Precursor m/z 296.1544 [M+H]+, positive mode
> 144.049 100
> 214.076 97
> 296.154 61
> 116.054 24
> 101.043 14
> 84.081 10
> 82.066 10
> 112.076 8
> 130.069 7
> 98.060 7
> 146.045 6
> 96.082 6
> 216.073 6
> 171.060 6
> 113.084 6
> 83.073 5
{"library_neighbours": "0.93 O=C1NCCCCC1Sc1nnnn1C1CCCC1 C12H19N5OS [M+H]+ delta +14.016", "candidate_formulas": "C13H21N5OS (+1.5 ppm), C12H25NO5S (+6.0 ppm), C14H22N3O2P (+7.3 ppm); 19 CHNOPSFCl formulas within 10 ppm", "formula": "C13H21N5OS", "fragments": "214.076 C7H12N5OS+; 144.049 C6H10NOS+; 116.054 C5H10NS+; 101.043 C5H9S+; 84.081 C5H10N+", "rdbe": "6", "smiles": "c1(SC2CCCCNC2=O)nnnn1C1CCCCC1", "instrument": "Bruker timsTOF Pro 2", "collision_energy": "20/40/60 eV combined", "ccs": "168.8"}
